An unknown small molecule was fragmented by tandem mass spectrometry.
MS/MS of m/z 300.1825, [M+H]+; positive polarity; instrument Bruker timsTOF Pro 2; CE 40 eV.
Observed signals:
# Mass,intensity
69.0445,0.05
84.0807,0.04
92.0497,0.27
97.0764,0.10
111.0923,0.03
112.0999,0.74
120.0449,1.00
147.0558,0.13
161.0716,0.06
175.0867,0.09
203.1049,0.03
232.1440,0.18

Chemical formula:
C16H21N5O
Structure, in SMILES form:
C(C)N1CCN(C(=O)c2ccc(C)nc2)CC1c1ncc[nH]1
Molecule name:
1-ethyl-2-(1H-imidazol-2-yl)-4-(6-methylpyridine-3-carbonyl)piperazine
